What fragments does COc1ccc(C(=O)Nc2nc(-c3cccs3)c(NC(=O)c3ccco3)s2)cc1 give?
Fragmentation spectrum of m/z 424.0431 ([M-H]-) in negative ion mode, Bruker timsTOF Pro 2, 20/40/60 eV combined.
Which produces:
s, >30% | 175.052, 424.043 [C20H14N3O4S2-]
m, 5-30% | 117.022 [C7H3NO-], 160.028, 193.985 [C7H4N3S2-], 220.973, 289.000, 329.030
